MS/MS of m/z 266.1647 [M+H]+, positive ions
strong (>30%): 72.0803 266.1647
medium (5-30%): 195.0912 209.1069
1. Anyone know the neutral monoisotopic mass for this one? 265.1579
2. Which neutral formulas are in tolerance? C7H17F2N9 (-0.3 ppm), C9H23N5O2S (+0.7 ppm), C17H19N3 (-1.8 ppm)
3. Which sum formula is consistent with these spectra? C17H19N3
4. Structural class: Organoheterocyclic compounds / Piperazinoazepines
5. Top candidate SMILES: CN1CCN2c3ncccc3Cc3ccccc3C2C1
6. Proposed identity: mirtazapine
7. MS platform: Orbitrap ID-X
8. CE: 20% (normalized)
